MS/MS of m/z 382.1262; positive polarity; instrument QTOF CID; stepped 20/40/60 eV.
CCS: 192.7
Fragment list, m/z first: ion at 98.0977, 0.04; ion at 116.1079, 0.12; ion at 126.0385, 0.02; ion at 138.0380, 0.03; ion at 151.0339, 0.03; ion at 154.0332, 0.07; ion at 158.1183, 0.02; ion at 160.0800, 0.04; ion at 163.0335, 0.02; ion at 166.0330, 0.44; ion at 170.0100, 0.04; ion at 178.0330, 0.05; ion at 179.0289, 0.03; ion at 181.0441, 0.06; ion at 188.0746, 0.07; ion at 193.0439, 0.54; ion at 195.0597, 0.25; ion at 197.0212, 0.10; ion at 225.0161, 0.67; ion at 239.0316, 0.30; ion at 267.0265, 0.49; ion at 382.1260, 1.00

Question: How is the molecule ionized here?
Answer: [M+H]+
Question: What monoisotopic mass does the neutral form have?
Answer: 381.1181
Question: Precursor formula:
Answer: C17H24N3O3S2+
Question: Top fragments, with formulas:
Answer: 267.0265 C11H11N2O2S2+, 239.0316 C10H11N2OS2+, 225.0161 C9H9N2OS2+, 193.0439 C9H9N2OS+, 166.0330 C8H8NOS+
Question: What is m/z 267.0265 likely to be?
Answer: C11H11N2O2S2+
Question: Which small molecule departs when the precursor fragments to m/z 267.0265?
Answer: C6H13NO
Question: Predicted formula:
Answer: C17H23N3O3S2
Question: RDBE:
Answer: 8
Question: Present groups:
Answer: amide; thioether; morpholine; thiophene; pyrimidine
Question: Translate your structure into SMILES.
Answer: Cc1sc2nc(CSCC(=O)N3CC(C)OC(C)C3)[nH]c(=O)c2c1C
